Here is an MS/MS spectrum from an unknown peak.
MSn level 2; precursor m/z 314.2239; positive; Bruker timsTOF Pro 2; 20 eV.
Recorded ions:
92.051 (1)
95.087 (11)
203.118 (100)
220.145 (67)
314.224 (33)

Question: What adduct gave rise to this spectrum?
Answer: [M+H]+
Question: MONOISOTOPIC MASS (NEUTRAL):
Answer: 313.2154
Question: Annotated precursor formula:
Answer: C19H28N3O+
Question: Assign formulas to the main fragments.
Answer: 220.145 C12H18N3O+, 203.118 C12H15N2O+, 95.087 C7H11+
Question: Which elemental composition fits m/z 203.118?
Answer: C12H15N2O+
Question: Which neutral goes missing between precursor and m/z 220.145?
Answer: C7H10
Question: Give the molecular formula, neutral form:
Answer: C19H27N3O
Question: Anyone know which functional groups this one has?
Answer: urea; pyridine; piperidine
Question: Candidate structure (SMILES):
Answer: O=C(NC1CCCC12CC2)N1CCC(Cc2cccnc2)CC1
Question: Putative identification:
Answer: 4-[(pyridin-3-yl)methyl]-N-{spiro[2.4]heptan-4-yl}piperidine-1-carboxamide
